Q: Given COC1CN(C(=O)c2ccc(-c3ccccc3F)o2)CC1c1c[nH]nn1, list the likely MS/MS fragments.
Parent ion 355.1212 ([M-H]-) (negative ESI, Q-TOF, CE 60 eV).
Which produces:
-----
187.0192  53,
161.0387  50,
144.0469  23,
141.0331  32,
135.0668  100,
123.0429  50,
119.0289  38,
118.0409  43 = C6H4N3-,
106.0404  55 = C5H4N3-,
105.0451  65 = C6H5N2-,
95.0298  45 = C6H4F-,
94.0410  72 = C4H4N3-,
94.0299  46 = C5H4NO-,
91.0305  28 = C5H3N2-,
79.0297  25 = C4H3N2-,
78.0361  26
-----
CCS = 187.6
